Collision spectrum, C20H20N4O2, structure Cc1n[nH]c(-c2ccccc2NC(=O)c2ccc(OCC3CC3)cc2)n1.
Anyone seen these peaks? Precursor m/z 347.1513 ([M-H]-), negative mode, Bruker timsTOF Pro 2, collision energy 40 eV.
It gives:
mass/charge | intensity | label
172.0748 | 100 | 
199.0628 | 5 | C10H7N4O-
248.0827 | 16 | C15H10N3O-
273.0790 | 2 | C16H9N4O-
275.0948 | 16 | C16H11N4O-
291.0898 | 9 | C16H11N4O2-
292.0978 | 12 | C16H12N4O2-
347.1520 | 4 | C20H19N4O2-
Collision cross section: 194.3
